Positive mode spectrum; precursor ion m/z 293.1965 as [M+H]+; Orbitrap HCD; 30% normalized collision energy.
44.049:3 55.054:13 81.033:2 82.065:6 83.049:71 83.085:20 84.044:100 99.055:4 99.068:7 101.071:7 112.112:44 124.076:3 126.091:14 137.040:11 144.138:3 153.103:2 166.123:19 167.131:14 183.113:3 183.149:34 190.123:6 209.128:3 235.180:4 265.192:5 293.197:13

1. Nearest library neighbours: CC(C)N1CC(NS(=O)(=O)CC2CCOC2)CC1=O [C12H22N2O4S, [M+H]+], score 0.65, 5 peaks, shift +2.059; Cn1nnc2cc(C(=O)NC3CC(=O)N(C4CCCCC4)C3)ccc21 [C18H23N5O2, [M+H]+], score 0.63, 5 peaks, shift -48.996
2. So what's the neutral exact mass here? 292.1899
3. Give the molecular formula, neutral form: C15H24N4O2
4. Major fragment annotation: 167.131 C10H17NO+, 166.123 C10H16NO+, 126.091 C7H12NO+, 112.112 C7H14N+, 84.044 C4H6NO+, 83.085 C6H11+, 83.049 C5H7O+, 55.054 C4H7+
5. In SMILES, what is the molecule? O=C1C(n2cc(CCCO)nn2)CCN1C1CCCCC1
